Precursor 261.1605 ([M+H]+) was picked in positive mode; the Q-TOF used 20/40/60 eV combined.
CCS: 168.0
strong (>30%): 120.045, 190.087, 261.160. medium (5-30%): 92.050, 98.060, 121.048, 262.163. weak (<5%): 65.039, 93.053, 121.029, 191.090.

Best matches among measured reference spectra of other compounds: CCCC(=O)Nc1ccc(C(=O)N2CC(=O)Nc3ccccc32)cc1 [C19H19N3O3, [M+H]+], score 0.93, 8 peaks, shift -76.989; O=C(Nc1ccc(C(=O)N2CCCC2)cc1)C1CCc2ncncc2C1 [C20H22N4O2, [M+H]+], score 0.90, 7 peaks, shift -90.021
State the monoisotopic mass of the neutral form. 260.1525
What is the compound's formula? C15H20N2O2
Please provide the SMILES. CCCC(=O)Nc1ccc(C(=O)N2CCCC2)cc1
